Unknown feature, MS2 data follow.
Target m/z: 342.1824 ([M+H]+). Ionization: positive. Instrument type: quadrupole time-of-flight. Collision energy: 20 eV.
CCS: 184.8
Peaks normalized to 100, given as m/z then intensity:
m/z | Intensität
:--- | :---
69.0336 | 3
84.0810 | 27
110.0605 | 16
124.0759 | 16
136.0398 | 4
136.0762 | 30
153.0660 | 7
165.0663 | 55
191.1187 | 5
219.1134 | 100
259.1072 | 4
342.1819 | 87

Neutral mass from [M+H]+: 342.1824 - 1.0073 = 341.1751 Da.
10 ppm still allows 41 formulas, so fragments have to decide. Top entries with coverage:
C19H23N3O3 +3.5 ppm, 100%
C14H24ClN7O +6.0 ppm, 100%
C13H24N7O2P +6.5 ppm, 100%
Parsimony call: C19H23N3O3 (+3.5 ppm, RDBE 10) beats C14H24ClN7O, which covers the fragments equally but needs more heteroatom kinds.
Formulas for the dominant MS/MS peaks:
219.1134 C12H15N2O2+, loss of C7H9NO
165.0663 C8H9N2O2+, loss of C11H15NO
136.0762 C8H10NO+, loss of C11H14N2O2
110.0605 C6H8NO+, loss of C13H16N2O2
84.0810 C5H10N+, loss of C14H14N2O3; tetrahydropyridinium (piperidine type)
Each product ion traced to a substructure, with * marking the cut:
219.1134 *C1CCN(C(=O)c2cc(C3CC3)on2)CC1
136.0762 *C(*)Nc1cccc(OC)c1
110.0605 *c1cc(C2CC2)on1
84.0810 *C1CCN(*)CC1
Compound: COc1cccc(NC2CCN(C(=O)c3cc(C4CC4)on3)CC2)c1; Formula: C19H23N3O3
